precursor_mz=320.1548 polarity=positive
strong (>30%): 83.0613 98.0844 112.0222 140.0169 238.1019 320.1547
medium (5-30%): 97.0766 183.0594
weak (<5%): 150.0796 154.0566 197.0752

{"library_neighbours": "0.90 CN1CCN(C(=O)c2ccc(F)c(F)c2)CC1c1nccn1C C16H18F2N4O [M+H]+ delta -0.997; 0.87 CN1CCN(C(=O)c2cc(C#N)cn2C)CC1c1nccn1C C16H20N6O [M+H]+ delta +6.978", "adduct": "[M+H]+", "neutral_mass": "319.1467", "formula": "C15H21N5OS", "fragments": "238.1019 C11H16N3OS+; 112.0222 C5H6NS+; 83.0613 C4H7N2+", "smiles": "CCc1ncc(C(=O)N2CCN(C)C(c3nccn3C)C2)s1", "name": "4-(2-ethyl-1,3-thiazole-5-carbonyl)-1-methyl-2-(1-methyl-1H-imidazol-2-yl)piperazine", "instrument": "Bruker timsTOF Pro 2", "collision_energy": "20/40/60 eV combined", "ccs": "174.4"}
